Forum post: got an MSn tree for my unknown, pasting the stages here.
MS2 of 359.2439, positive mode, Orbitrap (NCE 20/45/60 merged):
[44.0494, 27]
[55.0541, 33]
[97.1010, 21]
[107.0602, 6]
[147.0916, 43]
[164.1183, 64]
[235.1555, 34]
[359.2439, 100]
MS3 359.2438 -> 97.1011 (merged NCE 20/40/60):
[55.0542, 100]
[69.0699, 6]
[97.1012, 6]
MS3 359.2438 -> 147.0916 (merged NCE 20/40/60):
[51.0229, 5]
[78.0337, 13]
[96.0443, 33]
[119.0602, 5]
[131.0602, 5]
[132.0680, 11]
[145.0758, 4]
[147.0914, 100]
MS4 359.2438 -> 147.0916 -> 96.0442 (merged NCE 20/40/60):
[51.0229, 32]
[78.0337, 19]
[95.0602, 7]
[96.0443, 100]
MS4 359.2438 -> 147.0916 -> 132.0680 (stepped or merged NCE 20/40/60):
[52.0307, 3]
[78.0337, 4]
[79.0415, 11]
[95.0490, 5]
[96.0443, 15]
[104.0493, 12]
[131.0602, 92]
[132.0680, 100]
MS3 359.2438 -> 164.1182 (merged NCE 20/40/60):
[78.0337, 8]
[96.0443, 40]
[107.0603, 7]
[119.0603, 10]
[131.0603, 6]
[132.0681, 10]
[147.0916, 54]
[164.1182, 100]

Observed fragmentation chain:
C20H31N4O2+ -(C13H18N4O2)-> C7H13+
C20H31N4O2+ -(C11H20N2O2)-> C9H11N2+ -(CH3)-> C8H8N2+
C20H31N4O2+ -(C11H17NO2)-> C9H14N3+
What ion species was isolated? [M+H]+. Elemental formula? C20H30N4O2. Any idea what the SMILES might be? CC(NC(=O)CC1CCCCC1)C(=O)NC1CCN(c2ccccn2)C1.
